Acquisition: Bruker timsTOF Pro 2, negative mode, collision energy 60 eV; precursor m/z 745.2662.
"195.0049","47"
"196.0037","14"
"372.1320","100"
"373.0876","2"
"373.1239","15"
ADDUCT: [2M-H]-
FORMULA: C15H21F2N5O2S
PRECURSOR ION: C30H41F4N10O4S2-
FRAGMENTS: 195.0049 C5H5F2N2O2S-
GROUPS: sulfonamide; pyrazole
NAME: N-(5-cycloheptyl-1H-pyrazol-3-yl)-1-(2,2-difluoroethyl)-1H-pyrazole-4-sulfonamide
SMILES: C1CCCCC(c2cc(NS(=O)(=O)c3cnn(CC(F)F)c3)n[nH]2)C1
